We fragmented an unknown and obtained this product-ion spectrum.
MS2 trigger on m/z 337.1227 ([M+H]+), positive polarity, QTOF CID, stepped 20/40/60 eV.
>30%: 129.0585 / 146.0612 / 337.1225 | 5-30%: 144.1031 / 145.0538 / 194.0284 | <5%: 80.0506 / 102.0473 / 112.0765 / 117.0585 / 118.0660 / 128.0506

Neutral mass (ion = [M+H]+): 337.1227 - 1.0073 = 336.1154 Da.
Elemental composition C16H20N2O4S (+3.1 ppm, RDBE 8), picked from 79 formulas within 10 ppm.
Annotated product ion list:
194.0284 C9H8NO2S+, loss of C7H13NO2
144.1031 C7H14NO2+, loss of C9H7NO2S
129.0585 C9H7N+, loss of C7H14NO4S
128.0506 C9H6N+, loss of C7H15NO4S
80.0506 C5H6N+, loss of C11H15NO4S
Substructures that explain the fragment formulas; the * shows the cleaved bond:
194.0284 *S(=O)(=O)c1cccc2cnccc12
144.1031 *N1CC(OC)CC1COC
129.0585 *c1cccc2cnccc12
128.0506 *c1cccc2cnccc12
Everything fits COCC1CC(OC)CN1S(=O)(=O)c1cccc2cnccc12, a C16H20N2O4S molecule.
